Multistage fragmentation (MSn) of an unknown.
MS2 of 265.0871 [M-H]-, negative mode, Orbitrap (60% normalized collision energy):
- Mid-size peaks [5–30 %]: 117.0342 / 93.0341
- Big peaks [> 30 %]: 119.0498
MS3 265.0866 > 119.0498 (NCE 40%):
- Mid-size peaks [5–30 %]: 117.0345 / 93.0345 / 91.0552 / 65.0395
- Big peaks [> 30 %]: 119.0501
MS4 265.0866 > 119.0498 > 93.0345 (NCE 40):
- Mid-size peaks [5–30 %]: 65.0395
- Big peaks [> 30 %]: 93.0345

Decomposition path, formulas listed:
C17H13O3- -(C9H6O2)-> C8H7O- -(C2H2)-> C6H5O-
formula: C17H14O3
smiles: c1(O)ccccc1C=CC(=O)C=Cc1ccccc1O
name: 2-HBA
